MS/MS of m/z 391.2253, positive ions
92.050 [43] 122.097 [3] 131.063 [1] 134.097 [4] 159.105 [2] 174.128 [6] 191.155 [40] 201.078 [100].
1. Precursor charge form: [M+H]+
2. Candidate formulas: C22H26N6O (+3.1 ppm), C22H34N2S2 (+4.3 ppm), C11H28F2N8O5 (+7.6 ppm), C18H34F4O2S (-9.1 ppm), C14H25F3N10 (-9.1 ppm); 63 CHNOPSFCl formulas within 10 ppm
3. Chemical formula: C22H26N6O
4. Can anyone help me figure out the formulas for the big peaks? 201.078 C10H9N4O+, 191.155 C12H19N2+, 174.128 C12H16N+, 134.097 C9H12N+, 92.050 C6H6N+
5. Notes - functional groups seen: aniline nitrogen; urea; benzene ring; pyridine; pyrazole
6. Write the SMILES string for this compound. C1c2ccccc2N(C)CC(CC)N1C(=O)Nc1ccnn1Cc1ccccn1
7. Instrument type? Bruker timsTOF Pro 2
8. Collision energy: stepped 20/40/60 eV
9. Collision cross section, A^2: 190.4
